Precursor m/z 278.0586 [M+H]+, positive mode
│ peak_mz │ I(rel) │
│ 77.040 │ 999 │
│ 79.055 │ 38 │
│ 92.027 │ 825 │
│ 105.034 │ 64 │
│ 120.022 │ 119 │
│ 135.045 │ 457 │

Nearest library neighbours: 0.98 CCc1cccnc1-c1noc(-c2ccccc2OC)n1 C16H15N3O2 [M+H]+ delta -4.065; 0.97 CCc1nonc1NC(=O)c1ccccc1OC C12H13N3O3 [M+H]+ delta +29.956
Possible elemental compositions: C6H14Cl2FN5O2 (+1.7 ppm), C14H12ClNO3 (+2.7 ppm), C17H8FNO2 (-9.3 ppm), C11H16ClNO3S (-9.5 ppm); 45 CHNOPSFCl formulas within 10 ppm
Proposed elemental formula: C14H12ClNO3
Assigned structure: COc1ccccc1C(=O)Nc1ccc(O)c(Cl)c1
Which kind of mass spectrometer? Bruker timsTOF Pro 2
CE: 60 eV
Collision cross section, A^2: 161.2
